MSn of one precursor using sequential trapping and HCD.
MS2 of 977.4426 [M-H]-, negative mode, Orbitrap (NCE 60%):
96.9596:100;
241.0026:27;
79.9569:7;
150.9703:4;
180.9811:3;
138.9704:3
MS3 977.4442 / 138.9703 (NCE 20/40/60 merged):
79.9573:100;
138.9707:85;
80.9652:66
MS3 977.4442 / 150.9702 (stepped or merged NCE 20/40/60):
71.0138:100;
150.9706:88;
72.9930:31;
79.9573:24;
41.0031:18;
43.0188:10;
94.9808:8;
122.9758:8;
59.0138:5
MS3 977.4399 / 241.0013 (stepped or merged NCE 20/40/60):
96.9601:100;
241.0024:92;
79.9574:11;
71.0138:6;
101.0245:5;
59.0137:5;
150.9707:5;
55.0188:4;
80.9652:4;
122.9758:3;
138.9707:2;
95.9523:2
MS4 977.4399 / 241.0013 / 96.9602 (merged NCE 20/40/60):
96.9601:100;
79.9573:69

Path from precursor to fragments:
C46H73O20S-, minus C44H70O15 gives C2H3O5S-
C46H73O20S-, minus C43H70O15 gives C3H3O5S-
C46H73O20S-, minus C40H64O12 gives C6H9O8S-, minus C6H8O4 gives HO4S-
FORMULA: C46H74O20S
NP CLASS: Terpenoids; Triterpenoids; Dammarane and Protostane triterpenoids
SMILES: CC(C)=CC1COC23CC4(CO2)C(CCC2C5(C)CCC(OC6OCC(O)C(OC7OC(COS(=O)(=O)O)C(O)C(O)C7O)C6OC6OC(CO)C(O)C6O)C(C)(C)C5CCC24C)C3C1(C)O
NAME: Bacopaside I
